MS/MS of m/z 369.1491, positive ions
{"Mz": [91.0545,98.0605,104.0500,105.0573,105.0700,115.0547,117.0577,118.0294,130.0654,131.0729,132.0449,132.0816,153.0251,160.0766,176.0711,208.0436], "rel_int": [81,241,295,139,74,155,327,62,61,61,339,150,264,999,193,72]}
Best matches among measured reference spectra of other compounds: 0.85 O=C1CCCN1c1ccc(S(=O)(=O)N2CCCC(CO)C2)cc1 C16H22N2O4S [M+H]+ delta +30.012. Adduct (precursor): [M+H]+. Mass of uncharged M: 368.1406. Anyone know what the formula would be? C17H24N2O5S. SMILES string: COCC1CC(OC)CN1S(=O)(=O)c1ccc(N2CCCC2=O)cc1. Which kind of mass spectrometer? Bruker timsTOF Pro 2. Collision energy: 60 eV. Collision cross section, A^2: 183.5.
